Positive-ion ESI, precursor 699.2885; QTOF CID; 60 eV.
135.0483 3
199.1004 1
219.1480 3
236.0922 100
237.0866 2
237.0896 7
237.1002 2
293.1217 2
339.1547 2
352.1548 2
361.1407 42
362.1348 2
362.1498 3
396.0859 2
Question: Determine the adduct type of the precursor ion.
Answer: [2M+Na]+
Question: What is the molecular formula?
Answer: C17H18N6O2
Question: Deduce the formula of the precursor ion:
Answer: C34H36N12NaO4+
Question: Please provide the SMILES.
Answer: Cc1cc(C)n(-c2ccc(-c3noc(CNC(=O)C4CC4)n3)cn2)n1
Question: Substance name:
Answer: N-({3-[6-(3,5-dimethyl-1H-pyrazol-1-yl)pyridin-3-yl]-1,2,4-oxadiazol-5-yl}methyl)cyclopropanecarboxamide
